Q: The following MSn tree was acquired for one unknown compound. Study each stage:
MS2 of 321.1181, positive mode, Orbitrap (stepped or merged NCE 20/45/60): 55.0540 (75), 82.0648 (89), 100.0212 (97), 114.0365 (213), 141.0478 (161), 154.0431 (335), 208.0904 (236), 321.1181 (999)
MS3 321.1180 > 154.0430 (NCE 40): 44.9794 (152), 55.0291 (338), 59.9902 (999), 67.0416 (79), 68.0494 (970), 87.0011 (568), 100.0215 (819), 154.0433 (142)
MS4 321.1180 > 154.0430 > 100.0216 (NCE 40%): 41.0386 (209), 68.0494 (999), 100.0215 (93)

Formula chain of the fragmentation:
C15H18FN4OS+ -(C9H10FNO)-> C6H8N3S+ -(C2H2N2)-> C4H6NS+
Question: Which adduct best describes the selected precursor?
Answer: [M+H]+
Question: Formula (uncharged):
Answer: C15H17FN4OS
Question: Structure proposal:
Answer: Fc1ccc(OCC2CCN(c3nc(C4CC4)ns3)C2)nc1
